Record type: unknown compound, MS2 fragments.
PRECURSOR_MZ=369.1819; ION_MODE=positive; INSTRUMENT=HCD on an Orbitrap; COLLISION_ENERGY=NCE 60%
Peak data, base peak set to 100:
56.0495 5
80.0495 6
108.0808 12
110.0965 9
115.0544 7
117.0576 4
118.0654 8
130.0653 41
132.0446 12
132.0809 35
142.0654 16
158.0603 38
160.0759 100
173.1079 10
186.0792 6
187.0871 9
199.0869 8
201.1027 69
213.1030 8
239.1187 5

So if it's [M+H]+, the molecule itself is 369.1819 - 1.0073 = 368.1746 Da.
Formula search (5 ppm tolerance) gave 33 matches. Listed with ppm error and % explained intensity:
C18H25FN2O5 -0.3 ppm, 95%
C14H24N8O2S +0.9 ppm, 99%
C21H24N2O4 +2.8 ppm, 100%
C19H26F2N2OS +3.3 ppm, 99%
C19H21FN6O -4.0 ppm, 100%
Candidate C21H24N2O4 preferred (+2.8 ppm, RDBE 11); candidates such as C19H21FN6O achieve the same coverage only with more heteroatom kinds.
Fragment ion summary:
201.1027 C12H13N2O+, loss of C9H12O3
160.0759 C10H10NO+, loss of C11H15NO3
158.0603 C10H8NO+, loss of C11H17NO3
132.0809 C9H10N+, loss of C12H15NO4
130.0653 C9H8N+, loss of C12H17NO4
Annotation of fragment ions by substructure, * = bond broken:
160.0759 *CCC1(*)C(=O)Nc2ccccc21
158.0603 *CCC1(*)C(=O)Nc2ccccc21
Assigned: Uncarine A / C21H24N2O4 / COC(=O)C1=COC(C)C2CN3CCC4(C(=O)Nc5ccccc54)C3CC12
Class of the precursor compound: Indolizidines
Most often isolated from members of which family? Rubiaceae
